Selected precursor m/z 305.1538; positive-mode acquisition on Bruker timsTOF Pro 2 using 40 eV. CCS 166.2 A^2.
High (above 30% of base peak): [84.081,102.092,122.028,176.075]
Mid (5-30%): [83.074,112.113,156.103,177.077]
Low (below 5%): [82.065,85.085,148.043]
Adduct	[M+H]+
Neutral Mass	304.1457
Formula	C13H24N2O4S
Fragments	176.075 C7H14NO2S+, 122.028 C3H8NO2S+, 84.081 C5H10N+
Smiles	CCS(=O)(=O)N1CCCC(C(=O)N2CC(C(C)O)C2)C1
